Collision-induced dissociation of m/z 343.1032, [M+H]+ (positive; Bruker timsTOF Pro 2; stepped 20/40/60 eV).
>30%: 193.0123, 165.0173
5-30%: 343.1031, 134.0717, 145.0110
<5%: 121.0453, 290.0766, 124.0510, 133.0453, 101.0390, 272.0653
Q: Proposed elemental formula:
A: C17H15FN4OS
Q: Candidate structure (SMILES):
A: Cc1cc(NC(=O)c2sc3ccc(F)cc3c2C)n(CCC#N)n1
